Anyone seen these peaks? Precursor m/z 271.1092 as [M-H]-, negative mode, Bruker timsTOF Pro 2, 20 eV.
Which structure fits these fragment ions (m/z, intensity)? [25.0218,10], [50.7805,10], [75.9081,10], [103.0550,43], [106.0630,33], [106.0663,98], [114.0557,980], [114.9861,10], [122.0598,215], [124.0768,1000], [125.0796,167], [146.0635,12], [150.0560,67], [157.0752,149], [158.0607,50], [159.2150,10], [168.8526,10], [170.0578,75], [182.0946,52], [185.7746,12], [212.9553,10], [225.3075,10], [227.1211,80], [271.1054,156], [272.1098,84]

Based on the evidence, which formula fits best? C15H16N2O3. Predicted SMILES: O=C(O)C1CCCN1Cc1cc(-c2ccccc2)no1.
